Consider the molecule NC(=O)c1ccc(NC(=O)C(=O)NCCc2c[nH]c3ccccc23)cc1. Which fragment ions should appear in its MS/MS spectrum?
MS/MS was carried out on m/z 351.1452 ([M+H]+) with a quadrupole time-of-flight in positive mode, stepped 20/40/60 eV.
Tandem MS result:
peaks = [(115.0543, 0.05), (117.0701, 0.09), (120.0447, 0.05), (127.0544, 0.06), (137.0712, 0.05), (143.0732, 0.10), (144.0811, 1.00), (146.0239, 0.10), (163.0504, 0.04), (333.1351, 0.07), (334.1212, 0.10), (351.1455, 0.05)]
Collision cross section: 175.1
